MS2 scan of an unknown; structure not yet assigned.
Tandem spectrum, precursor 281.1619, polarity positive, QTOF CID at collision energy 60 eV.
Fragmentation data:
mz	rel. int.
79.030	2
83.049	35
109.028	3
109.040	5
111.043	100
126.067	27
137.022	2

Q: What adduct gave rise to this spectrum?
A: [M+H]+
Q: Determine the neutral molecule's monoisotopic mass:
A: 280.1535
Q: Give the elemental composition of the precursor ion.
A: C13H21N4O3+
Q: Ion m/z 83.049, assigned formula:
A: C5H7O+
Q: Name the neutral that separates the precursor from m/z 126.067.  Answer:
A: C8H13NO2
Q: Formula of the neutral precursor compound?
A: C13H20N4O3
Q: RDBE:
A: 6
Q: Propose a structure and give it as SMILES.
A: COc1cncnc1NC(=O)NC(C)C1CCOCC1
